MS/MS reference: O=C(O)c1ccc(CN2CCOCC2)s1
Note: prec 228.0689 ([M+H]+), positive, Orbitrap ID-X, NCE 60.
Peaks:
s (over 30%): 97.0109 [C5H5S+] / 113.0059 [C5H5OS+] / 141.0010 [C6H5O2S+]
m (5 to 30%): 44.9795 / 53.0387 [C4H5+] / 85.0108 [C4H5S+]
w (up to 5%): 68.9794
